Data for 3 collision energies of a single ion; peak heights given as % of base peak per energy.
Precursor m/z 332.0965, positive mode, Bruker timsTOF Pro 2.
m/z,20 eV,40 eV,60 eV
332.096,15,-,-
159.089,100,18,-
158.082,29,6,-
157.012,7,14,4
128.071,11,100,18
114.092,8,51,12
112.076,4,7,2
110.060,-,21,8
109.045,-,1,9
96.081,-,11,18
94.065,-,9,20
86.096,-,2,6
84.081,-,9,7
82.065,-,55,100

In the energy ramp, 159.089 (C7H13NO3+) starts as the base peak and 82.065 (C5H8N+) ends as it.
Question: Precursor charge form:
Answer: [M+H]+
Question: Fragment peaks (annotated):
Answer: 159.089 C7H13NO3+; 158.082 C7H12NO3+; 157.012 C7H6FOS+; 128.071 C6H10NO2+; 114.092 C6H12NO+; 110.060 C6H8NO+; 96.081 C6H10N+; 94.065 C6H8N+
Question: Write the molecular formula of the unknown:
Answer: C14H18FNO5S
Question: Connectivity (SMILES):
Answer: Cc1ccc(S(=O)(=O)N2CC(C)(C)OCC2C(=O)O)cc1F
Question: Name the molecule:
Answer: 4-(3-fluoro-4-methylbenzenesulfonyl)-6,6-dimethylmorpholine-3-carboxylic acid
